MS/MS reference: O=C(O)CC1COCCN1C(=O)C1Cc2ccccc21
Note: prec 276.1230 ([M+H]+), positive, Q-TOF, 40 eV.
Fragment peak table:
strong (>30%): 103.0547
medium (5-30%): 248.1287 144.0817 131.0727 131.0498 130.0657 129.0701 128.0632 119.0863 117.0710 117.0586 105.0706 91.0545 86.0609 77.0394
weak (<5%): 188.1080 145.0649 143.0855 130.0496 118.0652
